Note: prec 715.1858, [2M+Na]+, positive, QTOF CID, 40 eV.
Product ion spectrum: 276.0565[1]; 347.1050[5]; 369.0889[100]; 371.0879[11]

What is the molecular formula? C17H18N2O4S
Precursor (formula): C34H36N4NaO8S2+
